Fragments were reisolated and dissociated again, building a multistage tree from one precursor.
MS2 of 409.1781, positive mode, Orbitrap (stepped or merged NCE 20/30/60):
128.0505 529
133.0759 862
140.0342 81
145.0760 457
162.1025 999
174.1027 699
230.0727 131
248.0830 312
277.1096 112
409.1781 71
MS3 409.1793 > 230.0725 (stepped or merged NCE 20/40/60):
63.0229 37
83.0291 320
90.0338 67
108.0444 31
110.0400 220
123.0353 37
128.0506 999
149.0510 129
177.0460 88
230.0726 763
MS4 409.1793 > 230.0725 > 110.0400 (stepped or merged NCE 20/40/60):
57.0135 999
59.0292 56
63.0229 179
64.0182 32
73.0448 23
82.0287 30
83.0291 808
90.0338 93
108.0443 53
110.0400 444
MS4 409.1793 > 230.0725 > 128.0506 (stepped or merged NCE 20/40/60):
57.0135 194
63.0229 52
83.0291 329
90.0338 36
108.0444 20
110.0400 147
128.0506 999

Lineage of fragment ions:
C21H22FN6O2+ -(C9H13N3O)-> C12H9FN3O+ -(C6H4N2O)-> C6H5FN+
{"adduct": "[M+H]+", "formula": "C21H21FN6O2", "smiles": "O=C(NCc1ncccc1F)c1coc(CCNCCc2nc3ccccc3[nH]2)n1"}
